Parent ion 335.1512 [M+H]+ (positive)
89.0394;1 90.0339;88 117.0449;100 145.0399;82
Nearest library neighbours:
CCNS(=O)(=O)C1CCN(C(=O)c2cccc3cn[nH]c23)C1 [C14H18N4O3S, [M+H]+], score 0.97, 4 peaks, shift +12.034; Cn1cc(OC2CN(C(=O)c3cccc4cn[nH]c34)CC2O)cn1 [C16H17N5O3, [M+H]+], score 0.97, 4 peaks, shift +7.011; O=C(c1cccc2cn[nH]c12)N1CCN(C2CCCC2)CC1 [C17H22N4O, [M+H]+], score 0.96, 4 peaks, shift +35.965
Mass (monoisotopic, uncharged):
334.1430
Possible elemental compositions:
C19H18N4O2 (+2.8 ppm), C11H19F5N4O2 (+3.3 ppm), C11H22F4N4OS (-3.4 ppm); 55 CHNOPSFCl formulas within 10 ppm
Assigned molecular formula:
C19H18N4O2
Fragmentation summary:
145.0399 C8H5N2O+, 117.0449 C7H5N2+, 90.0339 C6H4N+
Structure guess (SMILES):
CN(C(=O)c1cccc2cn[nH]c12)C1CCN(c2ccccc2)C1=O
Which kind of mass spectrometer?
Bruker timsTOF Pro 2
Collision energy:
60 eV
CCS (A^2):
179.8
